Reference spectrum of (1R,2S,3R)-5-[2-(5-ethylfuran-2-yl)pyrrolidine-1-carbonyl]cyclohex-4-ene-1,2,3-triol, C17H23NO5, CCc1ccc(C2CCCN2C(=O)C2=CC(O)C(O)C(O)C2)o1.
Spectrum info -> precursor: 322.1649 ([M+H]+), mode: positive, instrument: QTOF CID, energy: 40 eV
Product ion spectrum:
83.050 : 100% "C5H7O+", 149.097 : 93% "C10H13O+", 111.045 : 87% "C6H7O2+", 91.055 : 39% "C7H7+", 131.086 : 36% "C10H11+", 93.070 : 33% "C7H9+", 139.040 : 15% "C7H7O3+", 116.063 : 12% "C9H8+", 121.102 : 12% "C9H13+", 79.055 : 12% "C6H7+", 105.070 : 10% "C8H9+", 129.071 : 10% "C10H9+", 93.034 : 8% "C6H5O+", 77.039 : 8% "C6H5+", 121.065 : 6% "C8H9O+", 69.034 : 6% "C4H5O+", 107.050 : 6% "C7H7O+", 161.097 : 4%, 95.050 : 4% "C6H7O+", 115.055 : 4% "C9H7+".
Ion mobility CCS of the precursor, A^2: 174.1
